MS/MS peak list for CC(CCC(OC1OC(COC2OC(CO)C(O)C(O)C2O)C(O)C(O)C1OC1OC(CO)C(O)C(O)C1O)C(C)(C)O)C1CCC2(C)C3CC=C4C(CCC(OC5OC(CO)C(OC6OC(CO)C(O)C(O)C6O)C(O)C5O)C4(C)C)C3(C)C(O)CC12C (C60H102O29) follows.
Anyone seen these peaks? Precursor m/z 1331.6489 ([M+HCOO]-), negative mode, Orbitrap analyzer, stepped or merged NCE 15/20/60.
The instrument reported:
[
59.0132  22 [C2H3O2-],
71.0131  100 [C3H3O2-],
73.0287  26 [C3H5O2-],
85.0287  54 [C4H5O2-],
89.0237  46 [C3H5O3-],
101.0236  95 [C4H5O3-],
113.0236  57 [C5H5O3-],
125.0235  22 [C6H5O3-]
]
